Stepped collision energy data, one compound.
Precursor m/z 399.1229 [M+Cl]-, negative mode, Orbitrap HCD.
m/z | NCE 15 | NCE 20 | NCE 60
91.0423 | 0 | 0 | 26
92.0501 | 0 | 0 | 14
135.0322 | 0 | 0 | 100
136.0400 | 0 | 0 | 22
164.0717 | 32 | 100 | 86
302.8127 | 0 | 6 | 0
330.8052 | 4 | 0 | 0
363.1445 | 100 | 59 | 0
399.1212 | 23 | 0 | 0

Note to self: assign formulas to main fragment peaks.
363.1445 C20H19N4O3-, 164.0717 C9H10NO2-, 136.0400 C7H6NO2-, 92.0501 C6H6N-, 91.0423 C6H5N-
Molecular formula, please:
C20H20N4O3
Connectivity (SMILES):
N(Cc1ccc(-n2cccn2)cc1)C(=O)Nc1ccc(C(=O)OCC)cc1
